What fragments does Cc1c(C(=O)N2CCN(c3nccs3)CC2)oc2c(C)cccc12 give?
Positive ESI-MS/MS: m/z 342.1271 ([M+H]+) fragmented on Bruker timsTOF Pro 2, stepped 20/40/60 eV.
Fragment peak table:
• 91.054 — 11;
• 115.055 — 21 [C9H7+];
• 117.070 — 18 [C9H9+];
• 128.062 — 3 [C10H8+];
• 145.065 — 3 [C10H9O+];
• 173.060 — 100 [C11H9O2+];
• 196.054 — 9 [C8H10N3OS+];
• 342.128 — 32 [C18H20N3O2S+]
Collision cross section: 184.4
